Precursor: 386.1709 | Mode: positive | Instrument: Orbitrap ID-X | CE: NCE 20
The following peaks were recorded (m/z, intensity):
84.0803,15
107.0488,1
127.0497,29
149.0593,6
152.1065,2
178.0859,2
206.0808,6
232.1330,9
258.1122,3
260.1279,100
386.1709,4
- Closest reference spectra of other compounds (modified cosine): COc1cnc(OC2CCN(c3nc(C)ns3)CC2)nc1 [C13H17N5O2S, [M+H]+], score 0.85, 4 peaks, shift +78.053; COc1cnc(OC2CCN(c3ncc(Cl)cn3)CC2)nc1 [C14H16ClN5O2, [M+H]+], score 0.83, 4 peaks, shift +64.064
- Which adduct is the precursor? [M+H]+
- Elemental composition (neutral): C20H23N3O5
- Annotated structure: COc1cnc(OC2CCN(C(=O)C3Oc4ccccc4OC3C)CC2)nc1
